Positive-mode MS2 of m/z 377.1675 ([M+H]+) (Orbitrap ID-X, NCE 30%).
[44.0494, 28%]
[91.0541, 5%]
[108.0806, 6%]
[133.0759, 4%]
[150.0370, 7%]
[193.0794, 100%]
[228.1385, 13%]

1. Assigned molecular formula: C23H24N2OS
2. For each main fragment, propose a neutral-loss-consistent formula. 193.0794 C10H13N2S+; 150.0370 C8H8NS+; 133.0759 C8H9N2+; 108.0806 C7H10N+; 91.0541 C7H7+
3. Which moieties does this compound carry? aniline nitrogen, thiol, benzene ring
4. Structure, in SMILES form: Cc1ccccc1NC(S)=NCCOc1ccccc1Cc1ccccc1
